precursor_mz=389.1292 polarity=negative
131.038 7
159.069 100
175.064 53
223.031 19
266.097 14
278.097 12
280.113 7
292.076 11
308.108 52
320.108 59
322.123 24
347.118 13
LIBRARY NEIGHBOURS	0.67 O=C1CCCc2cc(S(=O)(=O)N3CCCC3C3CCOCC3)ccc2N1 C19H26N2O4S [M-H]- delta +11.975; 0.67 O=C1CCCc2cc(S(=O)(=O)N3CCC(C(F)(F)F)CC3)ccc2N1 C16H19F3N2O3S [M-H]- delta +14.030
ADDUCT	[M-H]-
FORMULA	C18H22N4O4S
GROUPS	lactam, tertiary amine, sulfonamide, benzene ring, piperazine
SMILES	O=C1CCCc2cc(S(=O)(=O)N3CCN(Cc4ccon4)CC3)ccc2N1
NAME	7-({4-[(1,2-oxazol-3-yl)methyl]piperazin-1-yl}sulfonyl)-2,3,4,5-tetrahydro-1H-1-benzazepin-2-one
INSTRUMENT	Bruker timsTOF Pro 2
COLLISION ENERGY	40 eV
CCS	183.3
